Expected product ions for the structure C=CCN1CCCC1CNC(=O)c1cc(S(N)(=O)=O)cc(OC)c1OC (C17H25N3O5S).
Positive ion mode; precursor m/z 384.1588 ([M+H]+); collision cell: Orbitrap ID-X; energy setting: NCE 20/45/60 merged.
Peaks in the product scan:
Peak m/z     height
384.159      68
244.028      56
201.009      12
124.112      100
110.096      12
96.081       7
84.081       4
82.065       10
70.065       20
55.054       9
42.034       2
41.039       2
